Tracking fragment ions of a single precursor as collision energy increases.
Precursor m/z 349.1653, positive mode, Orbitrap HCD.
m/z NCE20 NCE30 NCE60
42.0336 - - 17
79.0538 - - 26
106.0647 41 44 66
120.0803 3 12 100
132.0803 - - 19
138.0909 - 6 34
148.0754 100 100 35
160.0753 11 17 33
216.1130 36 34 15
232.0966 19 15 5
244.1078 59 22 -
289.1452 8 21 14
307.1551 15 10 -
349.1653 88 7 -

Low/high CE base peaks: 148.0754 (C9H10NO+) / 120.0803 (C8H10N+).
adduct: [M+H]+
fragments: 307.1551 C18H19N4O+, 289.1452 C18H17N4+, 244.1078 C13H14N3O2+, 216.1130 C12H14N3O+, 160.0753 C10H10NO+, 148.0754 C9H10NO+, 132.0803 C9H10N+, 120.0803 C8H10N+
formula: C20H20N4O2
smiles: CN(C)c1cccc(-c2nc(C3CC(=O)N(c4ccccc4)C3)no2)c1
name: 4-{5-[3-(dimethylamino)phenyl]-1,2,4-oxadiazol-3-yl}-1-phenylpyrrolidin-2-one
